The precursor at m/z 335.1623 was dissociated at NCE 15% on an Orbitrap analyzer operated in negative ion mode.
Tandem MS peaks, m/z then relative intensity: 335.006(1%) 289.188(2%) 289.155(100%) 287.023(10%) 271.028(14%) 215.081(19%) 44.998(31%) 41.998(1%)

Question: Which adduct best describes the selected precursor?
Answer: [M+HCOO]-
Question: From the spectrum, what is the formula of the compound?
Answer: C16H22N2O3
Question: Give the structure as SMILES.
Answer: CC(C)(C)OC(=O)NC(CO)Cc1c[nH]c2ccccc12
Question: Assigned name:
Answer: Boc-d-tryptophanol
